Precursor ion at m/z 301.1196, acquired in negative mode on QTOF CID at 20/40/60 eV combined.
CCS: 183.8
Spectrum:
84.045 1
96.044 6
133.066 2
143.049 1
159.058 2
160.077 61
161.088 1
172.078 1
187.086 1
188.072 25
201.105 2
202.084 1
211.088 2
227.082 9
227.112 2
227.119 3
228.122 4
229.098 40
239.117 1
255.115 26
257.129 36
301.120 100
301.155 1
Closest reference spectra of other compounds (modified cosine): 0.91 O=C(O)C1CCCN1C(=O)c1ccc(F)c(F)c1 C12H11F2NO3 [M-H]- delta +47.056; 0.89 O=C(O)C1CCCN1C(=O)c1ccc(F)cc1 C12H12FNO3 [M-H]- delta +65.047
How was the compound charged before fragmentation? [M-H]-
Suggest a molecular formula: C16H18N2O4
Canonical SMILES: O=C(O)C1CCCN1C(=O)c1ccc(N2CCCC2=O)cc1
Common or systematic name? (2R)-1-[4-(2-oxopyrrolidin-1-yl)benzoyl]pyrrolidine-2-carboxylic acid
